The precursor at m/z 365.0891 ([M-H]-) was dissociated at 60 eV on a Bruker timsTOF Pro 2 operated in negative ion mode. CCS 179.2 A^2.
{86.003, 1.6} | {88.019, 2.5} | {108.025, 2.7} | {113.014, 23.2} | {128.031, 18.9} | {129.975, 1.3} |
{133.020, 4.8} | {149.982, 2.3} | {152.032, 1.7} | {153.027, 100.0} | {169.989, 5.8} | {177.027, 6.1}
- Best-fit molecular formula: C16H16F2N4O2S
- Equivalents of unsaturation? 10
- What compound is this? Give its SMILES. CCN(C(=O)c1csc(Nc2cc(F)cc(F)c2)n1)C1CCNC1=O
